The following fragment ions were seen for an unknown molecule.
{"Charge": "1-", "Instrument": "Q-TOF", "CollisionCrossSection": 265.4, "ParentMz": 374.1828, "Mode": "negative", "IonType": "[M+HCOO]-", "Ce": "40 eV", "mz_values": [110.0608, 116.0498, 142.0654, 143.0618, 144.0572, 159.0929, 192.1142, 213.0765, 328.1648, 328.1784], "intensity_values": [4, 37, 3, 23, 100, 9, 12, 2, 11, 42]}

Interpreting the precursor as [M+HCOO]- gives M = 374.1828 - 44.9982, i.e. 329.1846 Da.
formula_candidates=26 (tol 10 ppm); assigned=C17H23N5O2; error=-1.8 ppm; rdbe=9
Fragment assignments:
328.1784 C17H22N5O2-, loss of formic acid from the adduct (CH2O2)
159.0929 C10H11N2-, loss of C8H13N3O4
144.0572 C8H6N3-, loss of C10H18N2O4
143.0618 C9H7N2-, loss of C9H17N3O4
116.0498 C8H6N-, loss of C10H18N4O4
110.0608 C6H8NO-, loss of C12H16N4O3
Fragments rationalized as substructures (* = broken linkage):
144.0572 *c1ccc(-n2ccnn2)cc1
116.0498 *NC(C)c1ccc(*)cc1
Solution: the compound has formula C17H23N5O2 and SMILES CC(NC(=O)NCC1(C)CCCO1)c1ccc(-n2ccnn2)cc1.
